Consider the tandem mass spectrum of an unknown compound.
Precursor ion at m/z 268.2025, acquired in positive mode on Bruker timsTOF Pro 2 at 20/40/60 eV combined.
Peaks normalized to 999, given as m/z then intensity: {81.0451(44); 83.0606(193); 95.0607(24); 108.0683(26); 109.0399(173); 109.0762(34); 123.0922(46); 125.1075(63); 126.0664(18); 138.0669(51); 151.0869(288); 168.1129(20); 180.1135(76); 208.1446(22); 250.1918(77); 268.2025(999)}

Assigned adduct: [M+H]+. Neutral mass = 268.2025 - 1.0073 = 267.1952 Da.
Searched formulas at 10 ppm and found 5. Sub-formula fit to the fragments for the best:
C7H25N9S -0.5 ppm, 0%
C14H25N3O2 +2.0 ppm, 94%
C9H26ClN7 +5.2 ppm, 4%
C7H22FN9O +7.8 ppm, 37%
C14H25N3O2 (+2.0 ppm, RDBE 4) gives the best fit to the product ions.
Interpreting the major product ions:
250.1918 C14H24N3O+, loss of water (H2O)
180.1135 C9H14N3O+, loss of C5H12O
151.0869 C8H11N2O+, loss of C6H15NO
109.0399 C5H5N2O+, loss of C9H21NO
83.0606 C4H7N2+, loss of C10H19NO2
Putative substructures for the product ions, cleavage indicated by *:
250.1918 *C(CNC(=O)c1cc(C(C)C)nn1C)C(C)CC
180.1135 *CNC(=O)c1cc(C(C)C)nn1C
151.0869 *C(=O)c1cc(C(C)C)nn1C
109.0399 *C(=O)c1cc(*)nn1C
Solution: N-(2-hydroxy-3-methylpentyl)-1-methyl-3-(propan-2-yl)-1H-pyrazole-5-carboxamide (C14H25N3O2), SMILES CCC(C)C(O)CNC(=O)c1cc(C(C)C)nn1C.
Closely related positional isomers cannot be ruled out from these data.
